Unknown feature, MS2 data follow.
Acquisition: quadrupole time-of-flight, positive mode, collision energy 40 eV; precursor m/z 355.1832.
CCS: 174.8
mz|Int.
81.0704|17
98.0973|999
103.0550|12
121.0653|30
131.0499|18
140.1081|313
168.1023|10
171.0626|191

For [M+H]+ the neutral molecule weighs 355.1832 - 1.0073 = 354.1759.
Mass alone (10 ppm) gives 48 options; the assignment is C18H24F2N2O3, error +1.2 ppm, RDBE 7.
Subformula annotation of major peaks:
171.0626 C9H9F2O+, loss of C9H16N2O2
140.1081 C8H14NO+, loss of C10H11F2NO2
121.0653 C8H9O+, loss of C10H16F2N2O2
98.0973 C6H12N+, loss of C12H13F2NO3
Which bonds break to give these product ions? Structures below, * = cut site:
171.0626 *CCc1ccc(OC(F)F)cc1
140.1081 *C1(NC(C)=O)CCCCC1
121.0653 *CCc1ccc(O*)cc1
98.0973 *NC1(*)CCCCC1
Result: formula C18H24F2N2O3, SMILES CC(=O)NC1(C(=O)NCCc2ccc(OC(F)F)cc2)CCCCC1
